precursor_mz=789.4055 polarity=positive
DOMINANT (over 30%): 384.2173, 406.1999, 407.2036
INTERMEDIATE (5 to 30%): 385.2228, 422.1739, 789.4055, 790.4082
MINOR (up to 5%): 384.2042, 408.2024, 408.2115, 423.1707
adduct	[2M+Na]+
formula	C23H29NO4
instrument	Bruker timsTOF Pro 2
collision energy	20 eV
ccs	276.7
